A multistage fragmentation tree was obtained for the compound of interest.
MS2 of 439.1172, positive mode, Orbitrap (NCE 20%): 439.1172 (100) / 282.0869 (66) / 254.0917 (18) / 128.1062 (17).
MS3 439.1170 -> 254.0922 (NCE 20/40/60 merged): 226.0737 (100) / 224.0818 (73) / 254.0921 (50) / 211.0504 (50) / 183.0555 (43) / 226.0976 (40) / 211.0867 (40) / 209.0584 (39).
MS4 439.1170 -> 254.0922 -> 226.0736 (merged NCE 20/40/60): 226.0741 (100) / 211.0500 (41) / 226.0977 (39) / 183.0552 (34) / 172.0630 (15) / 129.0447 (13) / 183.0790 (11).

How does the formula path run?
C22H20ClN4O4+ -(C8H8ClNO2)-> C14H12N3O2+ -(CH2N)-> C13H10N2O2+
By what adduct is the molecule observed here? [M+H]+. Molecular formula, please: C22H19ClN4O4. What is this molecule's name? N-(5-chloro-2-methoxyphenyl)-2-(2-(4-methoxyphenyl)-4-oxopyrazolo[1,5-a]pyrazin-5(4H)-yl)acetamide. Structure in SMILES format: COc1ccc(-c2cc3c(=O)n(CC(=O)Nc4cc(Cl)ccc4OC)ccn3n2)cc1.
